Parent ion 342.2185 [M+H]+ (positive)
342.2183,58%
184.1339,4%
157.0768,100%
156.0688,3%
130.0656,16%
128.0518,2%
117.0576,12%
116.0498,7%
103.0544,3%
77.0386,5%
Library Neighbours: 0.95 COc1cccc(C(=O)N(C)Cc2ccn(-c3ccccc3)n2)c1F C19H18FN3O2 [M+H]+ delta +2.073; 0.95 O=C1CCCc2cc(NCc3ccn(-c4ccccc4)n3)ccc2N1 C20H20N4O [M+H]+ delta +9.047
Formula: C20H27N3O2
Fragments: 157.0768 C10H9N2+, 117.0576 C8H7N+, 77.0386 C6H5+
Diagnostic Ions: 77.0386 = phenyl
Smiles: c1ccc(-n2ccc(CN(CC3CCCO3)CC3CCCO3)n2)cc1
Name: bis[(oxolan-2-yl)methyl][(1-phenyl-1H-pyrazol-3-yl)methyl]amine
Instrument: Bruker timsTOF Pro 2
Collision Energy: 20/40/60 eV combined
Ccs: 184.3
